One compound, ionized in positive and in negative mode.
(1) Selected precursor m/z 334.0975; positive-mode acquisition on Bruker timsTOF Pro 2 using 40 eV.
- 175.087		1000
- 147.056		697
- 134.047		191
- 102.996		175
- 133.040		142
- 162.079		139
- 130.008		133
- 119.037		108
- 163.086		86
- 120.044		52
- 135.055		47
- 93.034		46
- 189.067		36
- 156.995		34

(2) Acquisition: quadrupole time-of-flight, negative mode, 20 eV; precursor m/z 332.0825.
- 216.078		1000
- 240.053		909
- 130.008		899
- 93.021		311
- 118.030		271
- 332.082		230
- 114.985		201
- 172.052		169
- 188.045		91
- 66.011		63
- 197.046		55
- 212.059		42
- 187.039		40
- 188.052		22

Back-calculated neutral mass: 333.0902 from 334.0975 as [M+H]+, 333.0898 from 332.0825 as [M-H]-.
1. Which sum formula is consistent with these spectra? C14H15N5O3S
2. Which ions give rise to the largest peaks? from the [M+H]+ precursor, 175.087 C10H11N2O+, 147.056 C8H7N2O+, 134.047 C5H4N5+, 133.040 C7H5N2O+, 130.008 C3H4N3OS+
3. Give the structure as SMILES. CCOc1ccc(-c2noc(Cn3cnnc3S(C)=O)n2)cc1
